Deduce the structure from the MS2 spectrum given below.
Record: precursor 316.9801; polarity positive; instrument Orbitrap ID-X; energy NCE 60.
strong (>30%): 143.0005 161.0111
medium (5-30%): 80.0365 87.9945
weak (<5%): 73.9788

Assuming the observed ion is [M+H]+, M is 316.9801 - 1.0073 = 315.9728 Da.
Allowing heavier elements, C10H10BrClN4O fits at +0.5 ppm (RDBE 7).
Product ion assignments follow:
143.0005 C5H4ClN2O+, loss of C5H7BrN2
80.0365 C4H4N2+, loss of C6H7BrClN2O
Which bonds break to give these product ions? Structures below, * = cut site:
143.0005 *C(=O)c1nn(C)cc1Cl
80.0365 *c1cn(C)nc1*
This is (4-bromo-3,5-dimethyl-1H-pyrazol-1-yl)(4-chloro-1-methyl-1H-pyrazol-3-yl)methanone (C10H10BrClN4O): Clc1cn(C)nc1C(=O)n1nc(C)c(Br)c1C
